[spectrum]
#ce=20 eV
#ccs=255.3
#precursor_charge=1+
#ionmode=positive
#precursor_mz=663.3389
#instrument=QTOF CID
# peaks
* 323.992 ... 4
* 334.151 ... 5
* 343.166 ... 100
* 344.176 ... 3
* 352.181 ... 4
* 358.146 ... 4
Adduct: [2M+Na]+
Formula: C18H20N6
